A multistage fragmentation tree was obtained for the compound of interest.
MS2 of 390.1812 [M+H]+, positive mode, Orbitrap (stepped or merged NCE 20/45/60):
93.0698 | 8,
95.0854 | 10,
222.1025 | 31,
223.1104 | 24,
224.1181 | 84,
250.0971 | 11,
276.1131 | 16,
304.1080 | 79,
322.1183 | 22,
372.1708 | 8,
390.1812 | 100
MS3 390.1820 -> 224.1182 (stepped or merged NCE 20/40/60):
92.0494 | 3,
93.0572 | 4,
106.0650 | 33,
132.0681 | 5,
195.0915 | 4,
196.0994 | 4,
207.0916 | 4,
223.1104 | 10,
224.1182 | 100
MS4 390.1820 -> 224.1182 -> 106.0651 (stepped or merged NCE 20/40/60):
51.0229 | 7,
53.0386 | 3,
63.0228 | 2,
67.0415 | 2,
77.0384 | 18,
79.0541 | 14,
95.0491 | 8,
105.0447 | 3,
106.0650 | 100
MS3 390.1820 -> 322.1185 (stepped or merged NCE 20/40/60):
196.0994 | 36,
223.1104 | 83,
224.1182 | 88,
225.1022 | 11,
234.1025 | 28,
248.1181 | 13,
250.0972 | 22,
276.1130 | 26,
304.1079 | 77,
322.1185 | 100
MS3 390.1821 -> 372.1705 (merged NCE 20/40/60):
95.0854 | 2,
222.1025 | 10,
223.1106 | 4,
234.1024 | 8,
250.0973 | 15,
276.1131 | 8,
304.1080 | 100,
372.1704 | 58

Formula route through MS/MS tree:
C23H24N3O3+ -(C9H10O3)-> C14H14N3+ -(C7H6N2)-> C7H8N+
C23H24N3O3+ -(C5H8)-> C18H16N3O3+
C23H24N3O3+ -(H2O)-> C23H22N3O2+
formula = C23H23N3O3
smiles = CC1=CCC(C(=O)O)C(C(=O)Nc2ccc(-c3cn4cccc(C)c4n3)cc2)C1
